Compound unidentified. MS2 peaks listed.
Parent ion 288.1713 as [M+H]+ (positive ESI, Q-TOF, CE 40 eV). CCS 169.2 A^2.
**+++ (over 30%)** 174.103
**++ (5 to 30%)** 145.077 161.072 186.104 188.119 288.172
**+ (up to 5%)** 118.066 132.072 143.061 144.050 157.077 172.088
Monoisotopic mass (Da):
287.1634
Deduce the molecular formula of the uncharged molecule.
C16H21N3O2
Substructures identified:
alcohol, aniline nitrogen, benzene ring, pyrimidine
Elucidated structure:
Cc1ccc2ncnc(N(C)CC3(O)CCOCC3)c2c1
Identified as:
4-{[methyl(6-methylquinazolin-4-yl)amino]methyl}oxan-4-ol
